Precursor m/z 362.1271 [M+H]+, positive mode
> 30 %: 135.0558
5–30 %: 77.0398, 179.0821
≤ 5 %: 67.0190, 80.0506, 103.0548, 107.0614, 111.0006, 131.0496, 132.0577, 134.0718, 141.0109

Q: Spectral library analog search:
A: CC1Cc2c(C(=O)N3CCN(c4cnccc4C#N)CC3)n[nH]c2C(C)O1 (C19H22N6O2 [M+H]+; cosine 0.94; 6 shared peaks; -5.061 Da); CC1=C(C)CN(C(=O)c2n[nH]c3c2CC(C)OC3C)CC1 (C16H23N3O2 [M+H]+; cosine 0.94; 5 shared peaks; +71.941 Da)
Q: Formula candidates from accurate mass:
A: C11H20ClN9OS (-0.5 ppm), C18H20ClN3O3 (+1.4 ppm), C11H17ClFN9O2 (+5.7 ppm), C15H20FNO8 (+7.0 ppm); 88 CHNOPSFCl formulas within 10 ppm
Q: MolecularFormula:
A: C18H20ClN3O3
Q: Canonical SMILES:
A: CC1Cc2c(C(=O)N3CC(Oc4ccccc4Cl)C3)n[nH]c2C(C)O1
Q: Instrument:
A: Bruker timsTOF Pro 2
Q: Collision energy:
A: 60 eV
Q: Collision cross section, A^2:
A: 187.5
